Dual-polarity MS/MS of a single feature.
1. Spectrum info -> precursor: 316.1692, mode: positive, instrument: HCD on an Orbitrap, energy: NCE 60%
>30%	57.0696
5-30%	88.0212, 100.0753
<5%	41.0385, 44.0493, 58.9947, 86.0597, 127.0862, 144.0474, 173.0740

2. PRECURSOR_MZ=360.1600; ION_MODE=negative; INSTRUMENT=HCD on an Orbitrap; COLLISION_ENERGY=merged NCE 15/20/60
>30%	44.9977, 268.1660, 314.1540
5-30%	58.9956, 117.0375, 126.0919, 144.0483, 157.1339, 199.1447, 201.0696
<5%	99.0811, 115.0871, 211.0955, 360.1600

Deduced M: 315.1619 from 316.1692 as [M+H]+; 315.1618 from 360.1600 as [M+HCOO]-.
Candidate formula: C14H25N3O3S
Key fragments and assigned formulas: from the [M+H]+ precursor, 100.0753 C5H10NO+, 88.0212 C3H6NS+, 86.0597 C4H8NO+, 57.0696 C4H9+, 41.0385 C3H5+
Predicted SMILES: O=C(N1CSCC1C(=O)NCCCNC(C)=O)C(C)(C)C
